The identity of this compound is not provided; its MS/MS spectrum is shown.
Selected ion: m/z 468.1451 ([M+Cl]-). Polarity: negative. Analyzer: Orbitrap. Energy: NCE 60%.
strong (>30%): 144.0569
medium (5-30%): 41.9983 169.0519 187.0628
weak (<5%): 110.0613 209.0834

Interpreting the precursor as [M+Cl]- gives M = 468.1451 - 34.9694, i.e. 433.1757 Da.
Candidates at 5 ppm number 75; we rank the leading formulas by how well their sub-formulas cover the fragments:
C20H24FN5O5 -1.0 ppm, 100%
C23H23N5O4 +1.6 ppm, 100%
C21H25F2N5OS +2.1 ppm, 100%
Equal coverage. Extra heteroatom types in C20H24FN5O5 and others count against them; C23H23N5O4 stands (+1.6 ppm, RDBE 15).
Given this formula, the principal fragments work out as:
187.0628 C9H7N4O-, loss of C14H16ClNO3
169.0519 C9H5N4-, loss of C14H18ClNO4
144.0569 C8H6N3-, loss of C15H17ClN2O4
110.0613 C6H8NO-, loss of C17H15ClN4O3
41.9983 CNO-, loss of C22H23ClN4O3; cyanate
So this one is N-[(2H-1,3-BENZODIOXOL-5-YL)METHYL]-1-[5-(PYRIDIN-4-YL)-1H-PYRAZOLE-3-CARBONYL]PIPERIDINE-3-CARBOXAMIDE, C23H23N5O4, with SMILES c1cc(-c2cc(C(=O)N3CCCC(C(=O)NCc4ccc5c(c4)OCO5)C3)[nH]n2)ccn1.
